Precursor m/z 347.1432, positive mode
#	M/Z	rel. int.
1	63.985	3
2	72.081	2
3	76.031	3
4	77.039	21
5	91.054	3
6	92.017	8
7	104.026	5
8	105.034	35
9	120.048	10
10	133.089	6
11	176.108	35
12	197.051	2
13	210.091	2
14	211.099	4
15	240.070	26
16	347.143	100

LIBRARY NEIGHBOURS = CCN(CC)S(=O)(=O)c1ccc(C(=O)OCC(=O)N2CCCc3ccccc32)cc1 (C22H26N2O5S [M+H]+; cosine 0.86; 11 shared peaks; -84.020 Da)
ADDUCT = [M+H]+
NEUTRAL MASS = 346.1351
CANDIDATE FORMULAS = C18H22N2O3S (+2.3 ppm), C10H18N8O6 (+2.9 ppm), C10H26N4O5S2 (+4.2 ppm), C18H22F4S (-5.5 ppm); 78 CHNOPSFCl formulas within 10 ppm
FORMULA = C18H22N2O3S
FRAGMENTS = 240.070 C11H14NO3S+, 105.034 C7H5O+, 77.039 C6H5+
SMILES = CCN(CC)S(=O)(=O)c1ccc(C(=O)Nc2cccc(C)c2)cc1
NAME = 4-(diethylsulfamoyl)-N-(3-methylphenyl)benzamide
INSTRUMENT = Bruker timsTOF Pro 2
COLLISION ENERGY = stepped 20/40/60 eV
CCS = 191.1
